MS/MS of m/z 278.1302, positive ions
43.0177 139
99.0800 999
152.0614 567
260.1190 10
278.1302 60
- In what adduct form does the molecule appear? [M+H]+
- Possible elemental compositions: C14H16FN3O2 (+1.0 ppm), C7H16FN9S (-1.5 ppm), C9H19F4N3S (-2.4 ppm), C12H21FNO3P (-5.0 ppm); 10 CHNOPSFCl formulas within 5 ppm
- Formula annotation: C14H16FN3O2
- Determine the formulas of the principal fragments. 152.0614 C7H7FN3+; 99.0800 C6H11O+; 43.0177 C2H3O+
- Candidate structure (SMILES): CC1CC(C)C(C(=O)Nc2n[nH]c3cc(F)ccc23)O1
- Instrument: Orbitrap ID-X
- Energy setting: NCE 20%
